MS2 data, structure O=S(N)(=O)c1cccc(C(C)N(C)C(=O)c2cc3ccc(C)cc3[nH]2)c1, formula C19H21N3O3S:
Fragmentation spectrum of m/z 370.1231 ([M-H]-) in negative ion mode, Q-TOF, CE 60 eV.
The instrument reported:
79.981 17 H2NO2S-
118.066 37 C8H8N-
119.061 2
119.075 5
129.059 15 C9H7N-
130.066 49 C9H8N-
145.040 4
149.109 17
155.005 3 C6H5NO2S-
156.012 3 C6H6NO2S-
160.065 2
175.088 4 C10H11N2O-
182.029 100 C8H8NO2S-
197.038 4 C8H9N2O2S-
213.070 35 C9H13N2O2S-
Ion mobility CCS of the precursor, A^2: 199.1
